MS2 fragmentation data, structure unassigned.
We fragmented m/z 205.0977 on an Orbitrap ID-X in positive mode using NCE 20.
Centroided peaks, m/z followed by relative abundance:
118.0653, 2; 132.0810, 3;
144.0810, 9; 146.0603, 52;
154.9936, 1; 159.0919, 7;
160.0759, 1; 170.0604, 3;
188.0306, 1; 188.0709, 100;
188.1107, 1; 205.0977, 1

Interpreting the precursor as [M+H]+ gives M = 205.0977 - 1.0073, i.e. 204.0904 Da.
5 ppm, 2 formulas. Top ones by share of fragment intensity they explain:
C11H12N2O2 +2.7 ppm, 97%
C8H13FN2O3 -2.9 ppm, 0%
m/z 132.0810 cannot arise from C8H13FN2O3, but from C11H12N2O2 it is readily C9H10N+.
Most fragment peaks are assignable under C11H12N2O2, so it is kept (+2.7 ppm, RDBE 7).
Annotated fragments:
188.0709 C11H10NO2+, loss of ammonia (H3N)
159.0919 C10H11N2+, loss of formic acid (or H2O + CO) (CH2O2); tryptophan immonium
144.0810 C10H10N+, loss of CH3NO2
Candidate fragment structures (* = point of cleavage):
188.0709 *C(Cc1c[nH]c2ccccc12)C(=O)O
159.0919 *C(N)Cc1c[nH]c2ccccc12
144.0810 *C(*)Cc1c[nH]c2ccccc12
Compound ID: tryptophan; molecular formula C11H12N2O2; SMILES NC(Cc1c[nH]c2ccccc12)C(=O)O
Chemical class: Organoheterocyclic compounds > Indoles and derivatives > Indolyl carboxylic acids and derivatives
